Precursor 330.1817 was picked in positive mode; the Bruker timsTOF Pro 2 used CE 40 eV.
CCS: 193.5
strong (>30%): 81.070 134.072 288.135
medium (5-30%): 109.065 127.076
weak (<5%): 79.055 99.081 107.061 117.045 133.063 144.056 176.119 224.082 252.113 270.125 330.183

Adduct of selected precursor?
[M+H]+
Write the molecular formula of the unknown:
C18H23N3O3
Structure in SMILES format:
CC(C)n1cc2cc(NC(=O)C3CCC(C(=O)O)CC3)ccc2n1
